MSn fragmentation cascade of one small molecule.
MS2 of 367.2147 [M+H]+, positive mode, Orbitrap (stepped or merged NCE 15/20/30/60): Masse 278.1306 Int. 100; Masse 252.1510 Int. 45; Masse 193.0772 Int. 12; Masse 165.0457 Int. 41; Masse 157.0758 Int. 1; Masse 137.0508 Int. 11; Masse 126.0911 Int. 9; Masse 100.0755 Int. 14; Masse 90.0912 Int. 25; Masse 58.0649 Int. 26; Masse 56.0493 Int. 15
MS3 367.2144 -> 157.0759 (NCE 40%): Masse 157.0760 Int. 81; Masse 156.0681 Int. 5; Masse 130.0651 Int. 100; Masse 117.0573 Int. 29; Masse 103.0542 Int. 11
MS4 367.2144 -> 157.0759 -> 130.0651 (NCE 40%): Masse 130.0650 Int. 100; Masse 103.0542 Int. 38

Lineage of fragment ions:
C18H28FN4O3+ -(C8H19FN2O3)-> C10H9N2+ -(CHN)-> C9H8N+
Question: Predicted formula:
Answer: C18H27FN4O3
Question: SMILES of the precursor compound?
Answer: OCC(C)(C)NC(=O)Nc1cc(F)ccc1N1CCCN(C(C)=O)CC1
